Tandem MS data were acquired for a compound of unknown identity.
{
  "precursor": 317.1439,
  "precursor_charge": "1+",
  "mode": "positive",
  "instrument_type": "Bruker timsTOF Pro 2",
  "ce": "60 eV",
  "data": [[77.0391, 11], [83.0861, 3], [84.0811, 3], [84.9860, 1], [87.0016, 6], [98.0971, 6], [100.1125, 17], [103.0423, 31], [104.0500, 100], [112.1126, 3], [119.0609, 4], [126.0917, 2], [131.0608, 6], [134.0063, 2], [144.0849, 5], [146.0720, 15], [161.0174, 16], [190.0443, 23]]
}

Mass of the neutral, [M+H]+ basis: 317.1439 - 1.0073 = 316.1366 Da
Elemental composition C16H20N4OS (+2.7 ppm, RDBE 9), picked from 42 formulas within 10 ppm.
Reading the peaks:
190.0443 C9H8N3S+, loss of C7H13NO
161.0174 C8H5N2S+, loss of C8H16N2O
146.0720 C8H8N3+, loss of C8H13NOS
104.0500 C7H6N+, loss of C9H15N3OS
100.1125 C6H14N+, loss of C10H7N3OS
98.0971 C6H12N+, loss of C10H9N3OS
77.0391 C6H5+, loss of C10H16N4OS; phenyl
Substructures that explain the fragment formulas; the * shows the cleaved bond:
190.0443 *CSc1nnc(-c2ccccc2)[nH]1
146.0720 *c1nnc(-c2ccccc2)[nH]1
100.1125 *N1CCCC(C)C1
98.0971 *N1CCCC(C)C1
These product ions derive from CC1CCCN(C(=O)CSc2nnc(-c3ccccc3)[nH]2)C1, molecular formula C16H20N4OS.
